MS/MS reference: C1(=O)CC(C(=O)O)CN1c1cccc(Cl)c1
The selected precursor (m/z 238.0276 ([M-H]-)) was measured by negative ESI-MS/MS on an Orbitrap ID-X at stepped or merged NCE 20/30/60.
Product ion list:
- strong [above 30% of base peak]: 99.008,194.037,238.027
- medium [5-30%]: 108.045,126.011,208.017
